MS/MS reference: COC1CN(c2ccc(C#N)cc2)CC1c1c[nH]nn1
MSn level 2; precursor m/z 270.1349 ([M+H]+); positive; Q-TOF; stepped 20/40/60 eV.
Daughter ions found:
- INTENSE [>30%]: 80.0501, 82.0657, 93.0578, 102.0342, 143.0611, 181.0763, 210.1027, 270.1354
- MODERATE [5-30%]: 92.0500, 112.0762, 183.0921, 193.0760
